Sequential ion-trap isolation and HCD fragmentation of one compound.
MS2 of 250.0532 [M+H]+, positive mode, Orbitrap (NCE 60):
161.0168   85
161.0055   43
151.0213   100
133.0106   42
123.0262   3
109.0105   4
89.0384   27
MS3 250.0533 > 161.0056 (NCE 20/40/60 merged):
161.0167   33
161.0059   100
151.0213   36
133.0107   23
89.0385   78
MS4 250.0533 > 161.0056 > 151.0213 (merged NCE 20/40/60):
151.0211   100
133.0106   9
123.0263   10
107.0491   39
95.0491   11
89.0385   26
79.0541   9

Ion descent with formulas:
C12H12NO3S+ -(C3H7NO2)-> C9H5OS+
Formula: C12H11NO3S
Smiles: CC(NC(=O)c1ccc2sccc2c1)C(=O)O
